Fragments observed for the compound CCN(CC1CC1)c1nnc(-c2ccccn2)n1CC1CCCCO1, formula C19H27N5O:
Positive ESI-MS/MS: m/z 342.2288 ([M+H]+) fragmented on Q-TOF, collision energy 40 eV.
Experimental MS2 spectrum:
244.1564 : 100
202.1094 : 46
174.0781 : 42
216.1251 : 40
190.1094 : 39
288.1822 : 11
342.2297 : 10
188.0944 : 9
81.0706 : 9
200.0936 : 9
162.0781 : 8
99.0810 : 6
79.0550 : 3
215.1163 : 3
CCS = 180.6
